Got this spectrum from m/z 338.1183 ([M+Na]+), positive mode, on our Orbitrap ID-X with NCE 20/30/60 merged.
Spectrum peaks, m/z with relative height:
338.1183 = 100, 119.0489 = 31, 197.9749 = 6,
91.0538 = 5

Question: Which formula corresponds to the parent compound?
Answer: C18H21NO2S
Question: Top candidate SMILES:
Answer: Cc1ccccc1OCC(=O)N1CCC(c2ccsc2)CC1
